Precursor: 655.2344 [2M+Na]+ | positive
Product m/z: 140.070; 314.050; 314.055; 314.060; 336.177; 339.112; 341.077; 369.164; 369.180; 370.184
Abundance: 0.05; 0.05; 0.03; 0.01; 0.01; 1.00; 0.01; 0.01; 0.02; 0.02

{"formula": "C17H17FN2O3", "smiles": "COC(=O)Nc1cc(NC(=O)Cc2ccc(C)cc2)ccc1F", "instrument": "Bruker timsTOF Pro 2", "collision_energy": "60 eV", "ccs": "249.6"}
